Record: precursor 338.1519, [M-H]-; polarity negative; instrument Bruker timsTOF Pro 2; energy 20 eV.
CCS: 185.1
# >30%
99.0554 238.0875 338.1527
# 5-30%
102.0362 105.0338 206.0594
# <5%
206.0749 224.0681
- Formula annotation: C19H21N3O3
- State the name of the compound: N-[(2-methoxyphenyl)(phenyl)methyl]-3-oxopiperazine-1-carboxamide
- Structure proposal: COc1ccccc1C(NC(=O)N1CCNC(=O)C1)c1ccccc1
